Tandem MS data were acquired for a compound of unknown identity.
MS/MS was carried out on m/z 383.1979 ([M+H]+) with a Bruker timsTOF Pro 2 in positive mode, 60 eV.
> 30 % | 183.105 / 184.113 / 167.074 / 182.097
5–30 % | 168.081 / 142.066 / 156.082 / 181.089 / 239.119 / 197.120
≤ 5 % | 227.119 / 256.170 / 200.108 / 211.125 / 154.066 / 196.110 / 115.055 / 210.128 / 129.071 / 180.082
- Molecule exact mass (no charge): 382.1893
- Give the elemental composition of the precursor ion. C22H27N2O4+
- Assign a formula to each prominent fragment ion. 184.113 C13H14N+; 183.105 C13H13N+; 167.074 C12H9N+
- Annotation, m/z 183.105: C13H13N+
- Which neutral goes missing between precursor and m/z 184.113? C9H13NO4
- Deduce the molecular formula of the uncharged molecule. C22H26N2O4
- Ring/double-bond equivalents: 11
- What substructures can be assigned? carboxylic acid; amide; benzene ring; pyridine
- SMILES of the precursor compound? Cc1ccc2nc(C3CC3)cc(C(=O)N(CCC(=O)O)CC3CCCO3)c2c1
